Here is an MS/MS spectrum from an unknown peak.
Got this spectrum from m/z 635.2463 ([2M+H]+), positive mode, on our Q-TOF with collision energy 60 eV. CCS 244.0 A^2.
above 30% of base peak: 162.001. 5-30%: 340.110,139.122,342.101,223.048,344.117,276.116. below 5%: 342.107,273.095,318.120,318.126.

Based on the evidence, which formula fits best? C16H19N3O2S
2D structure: CC(=O)N1CCC(CN(C)C(=O)c2ccc3ncsc3c2)C1
